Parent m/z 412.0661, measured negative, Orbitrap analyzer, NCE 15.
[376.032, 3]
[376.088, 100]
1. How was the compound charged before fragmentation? [M+Cl]-
2. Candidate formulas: C18H20ClN3O2S (+0.6 ppm), C17H22Cl2FNO3 (+1.6 ppm), C12H24FNO7S2 (-3.0 ppm); 63 CHNOPSFCl formulas within 5 ppm
3. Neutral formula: C18H20ClN3O2S
4. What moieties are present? sulfonamide; benzene ring; pyrazole; aryl chloride
5. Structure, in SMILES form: Cc1ccc2cc(S(=O)(=O)NCCn3nc(C)c(Cl)c3C)ccc2c1
